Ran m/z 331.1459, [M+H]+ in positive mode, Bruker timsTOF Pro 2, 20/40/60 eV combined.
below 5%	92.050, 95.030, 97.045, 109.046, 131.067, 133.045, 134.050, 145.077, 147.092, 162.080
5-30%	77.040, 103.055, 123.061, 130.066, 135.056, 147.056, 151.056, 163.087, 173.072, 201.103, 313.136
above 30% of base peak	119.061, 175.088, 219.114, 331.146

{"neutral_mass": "330.1380", "precursor_ion": "C18H20FN2O3+", "fragments": "313.136 C18H18FN2O2+, 151.056 C9H8FO+, 133.045 C9H6F+, 123.061 C8H8F+, 95.030 C6H4F+", "neutral_losses": "H2O (water) to 313.136", "diagnostic_ions": "109.046 = fluorobenzyl", "formula": "C18H19FN2O3", "rdbe": "10", "groups": "alcohol; benzene ring; imidazole; aryl fluoride", "smiles": "CCn1c(=O)n(CC(O)COc2ccccc2F)c2ccccc21"}
